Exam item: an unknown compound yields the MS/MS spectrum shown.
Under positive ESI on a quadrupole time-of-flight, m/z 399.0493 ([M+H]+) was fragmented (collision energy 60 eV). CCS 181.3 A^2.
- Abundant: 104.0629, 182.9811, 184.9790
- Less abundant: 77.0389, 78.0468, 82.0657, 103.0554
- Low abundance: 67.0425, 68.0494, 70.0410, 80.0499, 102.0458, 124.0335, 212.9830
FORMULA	C15H19BrN4O2S
SMILES	Cc1cc(Br)cc(C)c1S(=O)(=O)N1CCCC(n2cncn2)C1
NAME	1-(4-bromo-2,6-dimethylbenzenesulfonyl)-3-(1H-1,2,4-triazol-1-yl)piperidine
